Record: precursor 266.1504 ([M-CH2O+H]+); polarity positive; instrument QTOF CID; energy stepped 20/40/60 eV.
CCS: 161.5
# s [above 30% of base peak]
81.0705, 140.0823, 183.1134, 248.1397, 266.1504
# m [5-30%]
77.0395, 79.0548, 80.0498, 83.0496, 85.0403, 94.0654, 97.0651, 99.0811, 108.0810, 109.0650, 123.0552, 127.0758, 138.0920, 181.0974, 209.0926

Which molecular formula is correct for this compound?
C14H21N3O4
Predicted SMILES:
C(=O)(O)C(C)(C)n1cc(NC(=O)C2CCOC(C)C2)cn1
Molecule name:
2-methyl-2-[4-(2-methyloxane-4-amido)-1H-pyrazol-1-yl]propanoic acid
